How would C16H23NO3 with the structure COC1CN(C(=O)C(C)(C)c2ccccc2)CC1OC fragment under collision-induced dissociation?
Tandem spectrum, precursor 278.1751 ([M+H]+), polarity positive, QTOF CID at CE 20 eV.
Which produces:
pk 91.0551 8; pk 119.0862 100 = C9H11+; pk 130.0871 2 = C6H12NO2+; pk 132.1025 17 = C6H14NO2+; pk 278.1755 29 = C16H24NO3+
